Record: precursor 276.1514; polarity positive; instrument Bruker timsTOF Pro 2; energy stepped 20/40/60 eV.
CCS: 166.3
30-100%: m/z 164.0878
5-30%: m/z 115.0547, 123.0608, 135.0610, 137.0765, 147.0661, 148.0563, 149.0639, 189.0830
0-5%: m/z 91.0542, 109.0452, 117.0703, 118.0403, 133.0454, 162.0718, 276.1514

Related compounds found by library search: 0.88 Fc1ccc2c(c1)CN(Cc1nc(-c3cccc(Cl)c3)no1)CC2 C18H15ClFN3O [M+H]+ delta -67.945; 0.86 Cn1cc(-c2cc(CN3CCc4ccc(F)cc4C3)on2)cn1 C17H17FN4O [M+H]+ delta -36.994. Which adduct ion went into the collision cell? [M+H]+. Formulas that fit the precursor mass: C17H22ClN (+0.2 ppm), C12H19F2N3O2 (-1.5 ppm), C15H18FN3O (+2.7 ppm), C13H23FNO2P (-3.3 ppm); 13 CHNOPSFCl formulas within 10 ppm. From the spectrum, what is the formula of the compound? C15H18FN3O. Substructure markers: 109.0452 = fluorobenzyl; 91.0542 = benzyl/tropylium. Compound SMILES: CC(C)c1nc(CN2CCc3cc(F)ccc3C2)no1.
